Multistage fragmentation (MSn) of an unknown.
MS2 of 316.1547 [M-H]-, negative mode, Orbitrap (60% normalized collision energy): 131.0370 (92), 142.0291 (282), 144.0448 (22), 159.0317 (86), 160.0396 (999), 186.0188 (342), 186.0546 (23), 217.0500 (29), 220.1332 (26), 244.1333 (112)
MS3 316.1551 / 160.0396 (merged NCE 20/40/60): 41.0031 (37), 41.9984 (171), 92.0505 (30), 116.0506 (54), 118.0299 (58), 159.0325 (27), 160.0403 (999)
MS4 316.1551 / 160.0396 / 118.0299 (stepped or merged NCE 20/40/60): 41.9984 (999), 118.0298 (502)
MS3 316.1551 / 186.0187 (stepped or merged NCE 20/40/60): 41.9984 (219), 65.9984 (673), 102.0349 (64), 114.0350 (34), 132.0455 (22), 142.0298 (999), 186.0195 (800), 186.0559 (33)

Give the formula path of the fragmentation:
C18H22NO4-, minus C9H16O2 gives C9H6NO2-, minus C2H2O gives C7H4NO-
C18H22NO4-, minus C8H18O gives C10H4NO3-
FORMULA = C18H23NO4
SMILES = CCCCCCn1c(=O)c(C(=O)OCC)c(O)c2ccccc21
NAME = Ethyl 1-hexyl-4-hydroxy-2-oxo-1,2-dihydro-3-quinolinecarboxylate
